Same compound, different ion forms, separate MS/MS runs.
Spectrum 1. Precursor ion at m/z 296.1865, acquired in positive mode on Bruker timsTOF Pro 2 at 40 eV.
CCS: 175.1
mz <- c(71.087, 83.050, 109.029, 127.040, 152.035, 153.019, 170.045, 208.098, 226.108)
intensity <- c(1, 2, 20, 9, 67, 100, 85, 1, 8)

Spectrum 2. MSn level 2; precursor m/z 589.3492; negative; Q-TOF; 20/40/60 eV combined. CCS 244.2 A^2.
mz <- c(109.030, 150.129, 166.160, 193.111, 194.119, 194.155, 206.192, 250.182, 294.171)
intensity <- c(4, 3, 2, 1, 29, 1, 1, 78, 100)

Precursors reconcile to 295.1792 from 296.1865 as [M+H]+; 295.1782 from 589.3492 as [2M-H]-.
{"formula": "C16H25NO4", "fragments": "from the [M+H]+ precursor, 170.045 C7H8NO4+; 153.019 C7H5O4+; 152.035 C7H6NO3+; 127.040 C6H7O3+; 109.029 C6H5O2+", "name": "5-[(2,2-dimethylpropyl)(2-methylpropyl)carbamoyl]-3-methylfuran-2-carboxylic acid", "smiles": "Cc1cc(C(=O)N(CC(C)C)CC(C)(C)C)oc1C(=O)O"}
